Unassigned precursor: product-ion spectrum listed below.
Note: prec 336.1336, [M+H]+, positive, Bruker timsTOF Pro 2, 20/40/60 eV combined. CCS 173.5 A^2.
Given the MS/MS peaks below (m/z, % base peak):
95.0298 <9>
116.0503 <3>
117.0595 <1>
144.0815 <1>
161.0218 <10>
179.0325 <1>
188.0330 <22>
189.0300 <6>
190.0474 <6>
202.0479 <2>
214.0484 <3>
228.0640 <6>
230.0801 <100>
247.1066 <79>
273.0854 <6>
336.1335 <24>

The [M+H]+ assignment implies a neutral mass of 336.1336 - 1.0073 = 335.1263 Da.
Filtering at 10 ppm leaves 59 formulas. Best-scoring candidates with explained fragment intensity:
C15H21F3NO2P +0.4 ppm, 100%
C17H19F2N3S -1.3 ppm, 100%
C14H17F4N3O2 +1.9 ppm, 100%
C12H14FN9O2 +2.6 ppm, 100%
C14H20F3N3OS -4.8 ppm, 100%
Coverage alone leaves C14H17F4N3O2 and C17H19F2N3S tied. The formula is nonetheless C14H17F4N3O2 (+1.9 ppm, RDBE 6).
Explaining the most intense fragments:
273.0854 C12H12F3N2O2+, loss of C2H6FN
190.0474 C8H7F3NO+, loss of C6H11FN2O
Q: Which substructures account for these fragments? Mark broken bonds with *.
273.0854 *C(=O)NC1CCN(c2cccc(OC(F)(F)F)c2)C1
The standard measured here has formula C14H17F4N3O2 and structure O=C(NCCF)NC1CCN(c2cccc(OC(F)(F)F)c2)C1.
